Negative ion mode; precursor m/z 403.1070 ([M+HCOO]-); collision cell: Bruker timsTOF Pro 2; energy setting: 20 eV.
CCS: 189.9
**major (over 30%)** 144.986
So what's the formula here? C16H20ClFN2O4
Unsaturation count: 7
Translate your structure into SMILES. CNC(=O)C1(COC)CCCN1C(=O)COc1ccc(Cl)c(F)c1
Name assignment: 1-[2-(4-chloro-3-fluorophenoxy)acetyl]-2-(methoxymethyl)-N-methylpyrrolidine-2-carboxamide
